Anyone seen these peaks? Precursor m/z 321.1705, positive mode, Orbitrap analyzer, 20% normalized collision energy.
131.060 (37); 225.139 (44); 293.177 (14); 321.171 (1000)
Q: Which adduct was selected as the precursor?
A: [M+H]+
Q: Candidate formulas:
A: C9H18F2N10O (-0.3 ppm), C11H24N6O3S (+0.5 ppm), C19H20N4O (-1.5 ppm), C16H29FOS2 (-3.6 ppm), C8H22F2N6O5 (+3.9 ppm); 14 CHNOPSFCl formulas within 5 ppm
Q: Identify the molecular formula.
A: C19H20N4O
Q: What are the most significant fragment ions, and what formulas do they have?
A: 225.139 C15H17N2+; 131.060 C8H7N2+
Q: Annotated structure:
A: c1ccc2c(N3CCC(COc4cnccn4)CC3)ccnc2c1
